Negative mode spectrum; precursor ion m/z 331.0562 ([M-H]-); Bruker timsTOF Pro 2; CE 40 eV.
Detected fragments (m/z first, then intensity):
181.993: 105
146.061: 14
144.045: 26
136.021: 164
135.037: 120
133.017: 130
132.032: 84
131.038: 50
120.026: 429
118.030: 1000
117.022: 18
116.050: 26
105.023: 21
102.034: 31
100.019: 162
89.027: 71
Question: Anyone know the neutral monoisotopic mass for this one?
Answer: 332.0631
Question: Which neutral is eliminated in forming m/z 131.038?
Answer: C8H7FNO2S
Question: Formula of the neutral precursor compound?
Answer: C16H13FN2O3S
Question: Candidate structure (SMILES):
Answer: N#Cc1ccc(S(=O)(=O)NC2c3ccccc3CC2O)c(F)c1
